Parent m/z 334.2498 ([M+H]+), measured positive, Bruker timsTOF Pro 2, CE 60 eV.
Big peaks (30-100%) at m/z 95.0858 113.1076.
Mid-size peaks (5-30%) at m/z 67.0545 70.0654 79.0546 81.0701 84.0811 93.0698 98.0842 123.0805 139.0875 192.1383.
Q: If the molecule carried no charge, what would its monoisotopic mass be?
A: 333.2416
Q: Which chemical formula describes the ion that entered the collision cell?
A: C19H32N3O2+
Q: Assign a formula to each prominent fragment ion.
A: 113.1076 C6H13N2+, 95.0858 C7H11+, 84.0811 C5H10N+, 70.0654 C4H8N+, 67.0545 C5H7+
Q: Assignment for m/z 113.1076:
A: C6H13N2+
Q: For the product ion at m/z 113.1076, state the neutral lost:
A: C13H19NO2
Q: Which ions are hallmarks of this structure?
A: 70.0654 = pyrrolinium (proline/pyrrolidine immonium)
Q: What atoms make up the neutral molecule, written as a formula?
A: C19H31N3O2
Q: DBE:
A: 6
Q: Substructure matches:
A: amide; tertiary amine; piperazine; pyrrolidine
Q: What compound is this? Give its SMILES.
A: C1CCN(C(=O)C(C)N2CCN(C(=O)CC3=CCCCC3)CC2)C1
